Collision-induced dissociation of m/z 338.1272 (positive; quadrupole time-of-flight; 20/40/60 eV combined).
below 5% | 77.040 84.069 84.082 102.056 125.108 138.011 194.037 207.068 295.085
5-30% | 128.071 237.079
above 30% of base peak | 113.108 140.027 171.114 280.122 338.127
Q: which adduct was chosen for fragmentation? [M+H]+. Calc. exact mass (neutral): 337.1193. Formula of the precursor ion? C16H21ClN3O3+. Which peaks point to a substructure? 77.040 = phenyl. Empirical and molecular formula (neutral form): C16H20ClN3O3. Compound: 1-(2-chlorophenyl)-3-[4-(2-hydroxyacetyl)piperazin-1-yl]pyrrolidin-2-one. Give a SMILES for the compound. O=C(CO)N1CCN(C2CCN(c3ccccc3Cl)C2=O)CC1.
